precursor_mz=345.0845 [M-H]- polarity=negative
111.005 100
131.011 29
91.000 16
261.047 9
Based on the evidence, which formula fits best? C18H13F3N2O2. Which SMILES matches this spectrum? Cn1c(=O)c(CNC(=O)c2ccc(F)c(F)c2F)cc2ccccc21. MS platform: Bruker timsTOF Pro 2. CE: 60 eV. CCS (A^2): 180.6.
